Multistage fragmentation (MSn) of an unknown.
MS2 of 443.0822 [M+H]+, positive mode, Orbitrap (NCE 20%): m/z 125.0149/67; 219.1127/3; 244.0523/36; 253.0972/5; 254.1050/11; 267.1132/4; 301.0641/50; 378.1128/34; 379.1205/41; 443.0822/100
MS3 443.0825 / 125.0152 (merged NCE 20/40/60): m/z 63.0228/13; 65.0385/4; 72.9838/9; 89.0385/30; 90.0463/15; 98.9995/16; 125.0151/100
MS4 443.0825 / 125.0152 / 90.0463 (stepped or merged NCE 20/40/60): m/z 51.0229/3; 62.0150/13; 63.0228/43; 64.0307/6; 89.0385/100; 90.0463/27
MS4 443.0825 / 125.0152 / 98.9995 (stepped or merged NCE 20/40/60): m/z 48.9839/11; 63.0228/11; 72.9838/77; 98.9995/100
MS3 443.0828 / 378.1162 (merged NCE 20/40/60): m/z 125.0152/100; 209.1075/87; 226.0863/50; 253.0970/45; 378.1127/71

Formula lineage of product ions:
C22H20ClN2O4S+, minus C15H14N2O4S gives C7H6Cl+, minus Cl gives C7H6+
C22H20ClN2O4S+, minus C15H14N2O4S gives C7H6Cl+, minus C2H2 gives C5H4Cl+
Formula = C22H19ClN2O4S
Smiles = C1(=O)c2cc(NS(=O)(=O)Cc3ccccc3Cl)ccc2Oc2ccc(C)cc2N1C
